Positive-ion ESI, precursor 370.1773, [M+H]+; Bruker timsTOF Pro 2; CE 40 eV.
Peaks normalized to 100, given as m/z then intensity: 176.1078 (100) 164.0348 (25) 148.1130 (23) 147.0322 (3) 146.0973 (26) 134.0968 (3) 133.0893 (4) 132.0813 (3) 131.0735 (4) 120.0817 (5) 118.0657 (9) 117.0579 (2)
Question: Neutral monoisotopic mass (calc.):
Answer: 369.1689
Question: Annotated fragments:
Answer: 176.1078 C11H14NO+; 164.0348 C8H6NO3+; 148.1130 C10H14N+; 146.0973 C10H12N+; 118.0657 C8H8N+
Question: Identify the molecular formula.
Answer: C20H23N3O4
Question: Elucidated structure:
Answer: Cc1ccc(C(=O)N(C)Cc2ccccc2N2CCOCC2)cc1[N+](=O)[O-]
